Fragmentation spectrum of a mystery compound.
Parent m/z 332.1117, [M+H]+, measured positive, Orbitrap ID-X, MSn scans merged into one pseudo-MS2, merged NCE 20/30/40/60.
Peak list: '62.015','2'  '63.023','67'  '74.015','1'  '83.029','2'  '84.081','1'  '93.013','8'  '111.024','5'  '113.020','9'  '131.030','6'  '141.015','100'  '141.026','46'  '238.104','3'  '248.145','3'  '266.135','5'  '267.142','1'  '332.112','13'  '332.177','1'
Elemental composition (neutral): C15H19F2NO3S. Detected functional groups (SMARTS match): amide; sulfone; benzene ring; aryl fluoride. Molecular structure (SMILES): CCCCN(C(=O)c1c(F)cccc1F)C1CCS(=O)(=O)C1.
